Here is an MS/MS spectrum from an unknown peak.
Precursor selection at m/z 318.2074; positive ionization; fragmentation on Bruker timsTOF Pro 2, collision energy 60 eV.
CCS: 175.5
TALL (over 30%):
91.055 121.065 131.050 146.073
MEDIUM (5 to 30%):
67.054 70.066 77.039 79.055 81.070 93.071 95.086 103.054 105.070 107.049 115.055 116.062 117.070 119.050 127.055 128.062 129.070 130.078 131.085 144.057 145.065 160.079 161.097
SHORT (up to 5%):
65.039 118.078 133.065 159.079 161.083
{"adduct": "[M+H]+", "formula": "C19H27NO3", "groups": "amide, alcohol, methoxy, benzene ring, pyrrolidine", "name": "2-(1-hydroxycyclohexyl)-1-[2-(2-methoxyphenyl)pyrrolidin-1-yl]ethan-1-one", "smiles": "COc1ccccc1C1CCCN1C(=O)CC1(O)CCCCC1"}
